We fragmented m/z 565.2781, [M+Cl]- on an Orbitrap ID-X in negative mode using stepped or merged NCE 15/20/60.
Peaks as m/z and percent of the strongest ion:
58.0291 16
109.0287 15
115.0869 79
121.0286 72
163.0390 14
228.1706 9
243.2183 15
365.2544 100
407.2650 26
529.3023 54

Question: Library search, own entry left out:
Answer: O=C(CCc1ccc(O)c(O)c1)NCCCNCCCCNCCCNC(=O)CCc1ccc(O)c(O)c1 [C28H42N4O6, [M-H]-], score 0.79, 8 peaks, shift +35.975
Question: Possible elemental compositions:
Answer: C22H47ClN4O8 (+0.9 ppm), C32H42N4OS (+1.4 ppm), C28H42N4O6 (-3.3 ppm), C25H45F3O8 (+3.9 ppm), C19H47ClN10OS2 (+4.3 ppm); 91 CHNOPSFCl formulas within 5 ppm
Question: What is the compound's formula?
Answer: C28H42N4O6
Question: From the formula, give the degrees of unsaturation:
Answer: 10
Question: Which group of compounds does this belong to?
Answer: Benzenoids / Phenols
Question: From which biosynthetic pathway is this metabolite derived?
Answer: Alkaloids > Ornithine alkaloids > Polyamines
Question: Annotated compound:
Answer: Kukoamine B
Question: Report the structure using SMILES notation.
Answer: Oc1cc(CCC(=O)NCCCNCCCCN(CCCN)C(=O)CCc2ccc(O)c(O)c2)ccc1O
